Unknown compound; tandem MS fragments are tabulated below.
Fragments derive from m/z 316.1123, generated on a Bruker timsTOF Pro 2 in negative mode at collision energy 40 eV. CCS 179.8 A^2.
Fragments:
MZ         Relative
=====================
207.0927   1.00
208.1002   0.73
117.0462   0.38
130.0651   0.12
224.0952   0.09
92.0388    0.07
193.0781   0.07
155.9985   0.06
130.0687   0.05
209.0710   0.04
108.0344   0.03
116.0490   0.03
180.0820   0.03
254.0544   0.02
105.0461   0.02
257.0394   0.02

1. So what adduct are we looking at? [M-H]-
2. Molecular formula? C16H19N3O2S
3. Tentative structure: CN(C)S(=O)(=O)c1ccc(NCC2Cc3ccccc32)nc1
